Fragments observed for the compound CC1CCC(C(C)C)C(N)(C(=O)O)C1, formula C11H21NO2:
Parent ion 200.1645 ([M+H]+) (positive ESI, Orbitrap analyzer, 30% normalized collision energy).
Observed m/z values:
154.159 (999, C10H20N+), 81.070 (255, C6H9+), 137.132 (192, C10H17+), 95.085 (121, C7H11+), 112.112 (68, C7H14N+), 130.086 (35, C6H12NO2+), 84.080 (25, C5H10N+), 123.117 (21, C9H15+)
